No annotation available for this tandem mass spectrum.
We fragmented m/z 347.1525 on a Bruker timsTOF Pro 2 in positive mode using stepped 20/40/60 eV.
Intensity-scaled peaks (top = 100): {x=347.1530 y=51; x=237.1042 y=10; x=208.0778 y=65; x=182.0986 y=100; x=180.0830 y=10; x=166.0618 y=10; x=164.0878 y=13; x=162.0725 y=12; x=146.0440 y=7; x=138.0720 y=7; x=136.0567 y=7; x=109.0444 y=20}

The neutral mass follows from [M+H]+ as 347.1525 - 1.0073 = 346.1452 Da.
Formula: C17H19FN4O3, +3.2 ppm, RDBE 10 (one of 69 candidates at 10 ppm).
Product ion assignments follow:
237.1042 C12H14FN2O2+, loss of C5H6N2O
208.0778 C11H11FNO2+, loss of C6H9N3O
182.0986 C10H13FNO+, loss of C7H7N3O2
180.0830 C10H11FNO+, loss of C7H9N3O2
164.0878 C10H11FN+, loss of C7H9N3O3
162.0725 C10H9FN+, loss of C7H11N3O3
138.0720 C8H9FN+, loss of C9H11N3O3
136.0567 C8H7FN+, loss of C9H13N3O3
109.0444 C7H6F+, loss of C10H14N4O3; fluorobenzyl
Interpreted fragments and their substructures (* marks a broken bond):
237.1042 *CNC(=O)N1CCOC(c2ccccc2F)C1
208.0778 *C(=O)N1CCOC(c2ccccc2F)C1
182.0986 *N1CCOC(c2ccccc2F)C1
180.0830 *N1CCOC(c2ccccc2F)C1
Verdict: N-[(3-cyclopropyl-1,2,4-oxadiazol-5-yl)methyl]-2-(2-fluorophenyl)morpholine-4-carboxamide, formula C17H19FN4O3, SMILES c1ccc(F)c(C2CN(C(=O)NCc3nc(C4CC4)no3)CCO2)c1.
